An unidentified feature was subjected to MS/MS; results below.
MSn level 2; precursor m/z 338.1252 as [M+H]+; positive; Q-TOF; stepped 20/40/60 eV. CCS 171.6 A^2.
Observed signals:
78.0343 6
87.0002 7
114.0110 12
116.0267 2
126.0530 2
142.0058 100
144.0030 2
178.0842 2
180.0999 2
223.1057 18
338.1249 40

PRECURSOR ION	C14H20ClF3N3O+
FRAGMENTS	142.0058 C6H5ClNO+, 114.0110 C5H5ClN+, 78.0343 C5H4N+
FORMULA	C14H19ClF3N3O
GROUPS	amide, tertiary amine, piperidine, trifluoromethyl, aryl chloride
SMILES	C1CCC(CNC(=O)c2cc(Cl)cn2C)CN1CC(F)(F)F
NAME	4-chloro-1-methyl-N-{[1-(2,2,2-trifluoroethyl)piperidin-3-yl]methyl}-1H-pyrrole-2-carboxamide
